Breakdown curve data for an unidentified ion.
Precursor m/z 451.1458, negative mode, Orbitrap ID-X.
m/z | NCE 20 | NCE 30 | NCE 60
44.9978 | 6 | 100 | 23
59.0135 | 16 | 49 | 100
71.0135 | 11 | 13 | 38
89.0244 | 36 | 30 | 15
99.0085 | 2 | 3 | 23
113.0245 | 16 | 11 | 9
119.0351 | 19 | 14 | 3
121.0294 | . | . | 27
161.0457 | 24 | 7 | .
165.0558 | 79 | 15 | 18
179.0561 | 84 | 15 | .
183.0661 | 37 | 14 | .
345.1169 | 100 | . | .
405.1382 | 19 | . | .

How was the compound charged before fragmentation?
[M+HCOO]-
Note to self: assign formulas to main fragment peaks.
183.0661 C9H11O4-; 179.0561 C6H11O6-; 165.0558 C9H9O3-; 161.0457 C6H9O5-; 121.0294 C7H5O2-; 119.0351 C4H7O4-; 113.0245 C5H5O3-; 99.0085 C4H3O3-
Which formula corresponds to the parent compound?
C17H26O11
Biosynthetic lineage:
Terpenoids; Monoterpenoids; Iridoids monoterpenoids
Canonical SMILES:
CC(=O)OC1(C)CC(O)C2(O)C=COC(OC3OC(CO)C(O)C(O)C3O)C12
Which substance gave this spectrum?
8-O-Acetylharpagide
Top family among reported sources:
Lamiaceae
